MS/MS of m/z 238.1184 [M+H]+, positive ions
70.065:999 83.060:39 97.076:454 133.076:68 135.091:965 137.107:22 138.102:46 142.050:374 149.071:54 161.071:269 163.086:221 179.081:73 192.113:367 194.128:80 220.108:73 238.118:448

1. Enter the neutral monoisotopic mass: 237.1113
2. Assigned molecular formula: C11H15N3O3
3. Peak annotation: 135.091 C8H11N2+, 97.076 C5H9N2+, 70.065 C4H8N+
4. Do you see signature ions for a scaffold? 70.065 = pyrrolinium (proline/pyrrolidine immonium)
5. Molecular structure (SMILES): Cc1c(C2C(C(=O)O)CC(=O)N2C)cnn1C
6. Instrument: Orbitrap ID-X
7. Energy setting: NCE 30%
